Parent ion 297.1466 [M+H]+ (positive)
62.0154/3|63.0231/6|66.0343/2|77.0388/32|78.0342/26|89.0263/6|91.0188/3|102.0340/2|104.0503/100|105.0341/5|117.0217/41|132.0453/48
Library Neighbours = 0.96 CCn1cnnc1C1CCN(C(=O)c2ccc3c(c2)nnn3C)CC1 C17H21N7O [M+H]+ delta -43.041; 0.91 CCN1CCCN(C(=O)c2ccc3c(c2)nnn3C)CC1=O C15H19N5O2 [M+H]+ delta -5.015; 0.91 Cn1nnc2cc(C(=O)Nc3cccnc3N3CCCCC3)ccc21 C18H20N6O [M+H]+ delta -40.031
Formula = C15H16N6O
Rdbe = 11
Groups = amide, benzene ring, pyrazole
Smiles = Cn1nc(C2CC2)cc1NC(=O)c1ccc2c(c1)nnn2C
Instrument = Bruker timsTOF Pro 2
Collision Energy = 60 eV
Ccs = 178.2
